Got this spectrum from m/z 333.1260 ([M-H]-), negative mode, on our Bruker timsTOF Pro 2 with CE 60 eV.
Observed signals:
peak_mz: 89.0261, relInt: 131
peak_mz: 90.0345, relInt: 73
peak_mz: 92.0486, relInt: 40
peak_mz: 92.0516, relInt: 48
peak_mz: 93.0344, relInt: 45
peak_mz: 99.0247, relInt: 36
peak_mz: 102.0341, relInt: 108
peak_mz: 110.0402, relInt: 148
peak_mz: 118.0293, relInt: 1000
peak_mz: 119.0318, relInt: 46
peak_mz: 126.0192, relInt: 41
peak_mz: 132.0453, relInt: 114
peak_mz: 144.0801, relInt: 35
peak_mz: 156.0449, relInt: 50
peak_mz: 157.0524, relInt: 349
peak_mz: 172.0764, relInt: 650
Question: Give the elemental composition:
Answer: C17H19FN2O4
Question: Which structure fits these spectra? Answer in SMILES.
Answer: O=C(O)c1ccc(NC(=O)C2CCCN(C(=O)C3CC3)C2)c(F)c1
